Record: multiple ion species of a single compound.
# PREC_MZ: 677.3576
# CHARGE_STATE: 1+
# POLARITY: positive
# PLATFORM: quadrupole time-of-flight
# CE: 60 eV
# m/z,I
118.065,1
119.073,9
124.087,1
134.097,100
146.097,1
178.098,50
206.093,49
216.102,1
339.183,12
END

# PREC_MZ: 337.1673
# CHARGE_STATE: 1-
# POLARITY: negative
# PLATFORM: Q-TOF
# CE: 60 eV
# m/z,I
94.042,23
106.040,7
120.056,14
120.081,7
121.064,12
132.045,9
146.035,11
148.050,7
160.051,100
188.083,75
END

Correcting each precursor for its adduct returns 338.1752 from 677.3576 as [2M+H]+; 338.1746 from 337.1673 as [M-H]-.
{"formula": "C19H22N4O2", "fragments": "from the [2M+H]+ precursor, 339.183 C19H23N4O2+; 206.093 C10H12N3O2+; 178.098 C9H12N3O+; 134.097 C9H12N+; 119.073 C8H9N+", "smiles": "CCc1ccccc1N1CC(C(=O)N2CCCc3n[nH]cc32)CC1=O", "name": "1-(2-ethylphenyl)-4-{2H,4H,5H,6H,7H-pyrazolo[4,3-b]pyridine-4-carbonyl}pyrrolidin-2-one"}
